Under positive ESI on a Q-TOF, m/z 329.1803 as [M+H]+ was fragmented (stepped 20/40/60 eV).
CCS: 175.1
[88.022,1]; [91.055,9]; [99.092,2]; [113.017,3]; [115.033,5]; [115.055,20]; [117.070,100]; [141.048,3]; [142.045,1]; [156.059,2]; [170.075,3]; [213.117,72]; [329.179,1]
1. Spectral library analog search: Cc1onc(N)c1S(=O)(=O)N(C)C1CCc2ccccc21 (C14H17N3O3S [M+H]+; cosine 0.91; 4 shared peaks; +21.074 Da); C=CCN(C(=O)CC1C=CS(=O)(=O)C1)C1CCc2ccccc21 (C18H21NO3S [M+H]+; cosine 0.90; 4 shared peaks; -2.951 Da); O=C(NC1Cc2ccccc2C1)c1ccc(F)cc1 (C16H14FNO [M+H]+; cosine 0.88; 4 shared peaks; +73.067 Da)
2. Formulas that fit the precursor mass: C14H27ClF2N2O2 (+0.3 ppm), C12H23F3N4O3 (+2.4 ppm), C18H24N4S (+2.6 ppm), C14H30ClFN2OS (-6.5 ppm); 36 CHNOPSFCl formulas within 10 ppm
3. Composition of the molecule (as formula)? C18H24N4S
4. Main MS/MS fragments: 213.117 C9H17N4S+, 117.070 C9H9+, 115.055 C9H7+, 115.033 C4H7N2S+, 91.055 C7H7+
5. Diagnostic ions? 91.055 = benzyl/tropylium
6. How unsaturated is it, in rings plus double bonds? 9
7. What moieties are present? tertiary amine; benzene ring
8. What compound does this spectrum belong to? 1-(2,3-dihydro-1H-inden-1-yl)-4-(3-ethyl-1,2,4-thiadiazol-5-yl)-1,4-diazepane
9. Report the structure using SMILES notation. CCc1nsc(N2CCCN(C3CCc4ccccc43)CC2)n1
